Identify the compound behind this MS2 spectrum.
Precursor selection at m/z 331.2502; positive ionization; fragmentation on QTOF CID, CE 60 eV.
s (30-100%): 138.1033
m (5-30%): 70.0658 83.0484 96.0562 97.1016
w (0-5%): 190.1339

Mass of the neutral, [M+H]+ basis: 331.2502 - 1.0073 = 330.2429 Da
10 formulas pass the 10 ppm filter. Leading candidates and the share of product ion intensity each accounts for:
C17H35N2O2P -2.1 ppm, 100%
C18H35ClN2O -2.6 ppm, 100%
C19H30N4O +2.9 ppm, 100%
C12H27FN10 +7.6 ppm, 99%
Coverage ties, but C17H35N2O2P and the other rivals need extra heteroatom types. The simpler C19H30N4O is right (+2.9 ppm; RDBE 7).
Observed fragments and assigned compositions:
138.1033 C7H12N3+, loss of C12H19NO
97.1016 C7H13+, loss of C12H18N4O
96.0562 C4H6N3+, loss of C15H25NO
83.0484 C5H7O+, loss of C14H24N4
70.0658 C4H8N+, loss of C15H23N3O; pyrrolinium (proline/pyrrolidine immonium)
The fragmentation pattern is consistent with O=C(C1CCCCCC1)N1CCCC1c1nnc2n1CCCCC2, formula C19H30N4O.
